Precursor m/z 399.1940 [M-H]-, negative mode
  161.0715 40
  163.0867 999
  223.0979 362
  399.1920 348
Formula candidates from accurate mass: C18H35F2O3PS (0.0 ppm), C23H24N6O (+0.3 ppm), C15H26ClFN10 (-0.4 ppm), C13H33N6O4PS (-2.2 ppm), C21H34FO2PS (+2.9 ppm); 44 CHNOPSFCl formulas within 5 ppm
What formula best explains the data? C23H24N6O
Ion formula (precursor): C23H23N6O-
Which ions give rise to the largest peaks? 223.0979 C13H11N4-; 161.0715 C9H9N2O-
Elucidated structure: Cc1ccc(-c2nc3cnccn3c2NCCC(=O)NC(C)c2ccccn2)cc1
MS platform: Orbitrap ID-X
Which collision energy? 20% (normalized)
